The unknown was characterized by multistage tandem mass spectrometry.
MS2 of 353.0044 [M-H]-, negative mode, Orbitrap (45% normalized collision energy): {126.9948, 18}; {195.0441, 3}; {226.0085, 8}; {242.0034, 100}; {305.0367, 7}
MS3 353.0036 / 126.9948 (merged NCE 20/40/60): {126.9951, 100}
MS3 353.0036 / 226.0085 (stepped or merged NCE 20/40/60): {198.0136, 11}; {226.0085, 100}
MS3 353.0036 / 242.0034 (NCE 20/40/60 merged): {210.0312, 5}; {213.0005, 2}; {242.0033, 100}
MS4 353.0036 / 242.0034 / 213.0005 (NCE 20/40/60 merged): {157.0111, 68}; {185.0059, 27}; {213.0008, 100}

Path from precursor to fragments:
C19H10ClO3S-, minus C6H4ClO gives C13H6O2S-
C19H10ClO3S-, minus C6H4Cl gives C13H6O3S-, minus CHO gives C12H5O2S-
formula: C19H11ClO3S
smiles: O=C1C([S+]([O-])c2ccc(Cl)cc2)=C(O)c2cccc3cccc1c23
